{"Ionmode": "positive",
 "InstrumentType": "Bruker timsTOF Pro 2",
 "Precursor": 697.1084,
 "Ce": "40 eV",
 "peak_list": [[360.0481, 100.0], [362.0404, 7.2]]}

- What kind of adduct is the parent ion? [2M+Na]+
- MolecularFormula: C13H14F3NO4S
- Total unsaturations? 6
